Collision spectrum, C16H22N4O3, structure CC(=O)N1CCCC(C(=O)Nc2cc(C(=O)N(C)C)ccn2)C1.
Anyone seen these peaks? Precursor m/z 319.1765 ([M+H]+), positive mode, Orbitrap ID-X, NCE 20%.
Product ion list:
319.176 100 C16H23N4O3+
154.086 94 C8H12NO2+
166.098 50 C8H12N3O+
112.076 40 C6H10NO+
126.091 21 C7H12NO+
277.166 8 C14H21N4O2+
84.081 5 C5H10N+
172.097 3
209.128 2
